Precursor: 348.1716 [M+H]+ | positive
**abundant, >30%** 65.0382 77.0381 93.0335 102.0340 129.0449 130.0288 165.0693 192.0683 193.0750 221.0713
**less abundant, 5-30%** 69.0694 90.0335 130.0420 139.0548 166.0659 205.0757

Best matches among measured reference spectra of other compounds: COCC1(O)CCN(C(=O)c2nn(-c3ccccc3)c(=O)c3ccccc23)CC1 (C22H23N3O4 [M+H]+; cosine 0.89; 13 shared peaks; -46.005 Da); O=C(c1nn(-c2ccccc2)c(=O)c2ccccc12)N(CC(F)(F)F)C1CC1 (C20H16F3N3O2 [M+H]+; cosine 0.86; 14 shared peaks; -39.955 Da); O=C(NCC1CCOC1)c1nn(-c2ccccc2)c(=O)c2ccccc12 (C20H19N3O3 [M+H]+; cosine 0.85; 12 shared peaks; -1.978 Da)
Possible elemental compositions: C9H24F2N7O3P (-0.9 ppm), C19H26NO3P (-2.0 ppm), C21H21N3O2 (+2.7 ppm), C11H19F2N9O2 (+3.9 ppm), C11H25N9S2 (-9.0 ppm); 51 CHNOPSFCl formulas within 10 ppm
Formula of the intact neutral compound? C21H21N3O2
From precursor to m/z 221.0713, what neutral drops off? C7H13NO
What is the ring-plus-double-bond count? 13
Identify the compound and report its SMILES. CN(C(=O)c1nn(-c2ccccc2)c(=O)c2ccccc12)C1CCCC1
MS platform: Bruker timsTOF Pro 2
Collision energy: 60 eV
CCS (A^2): 183.9
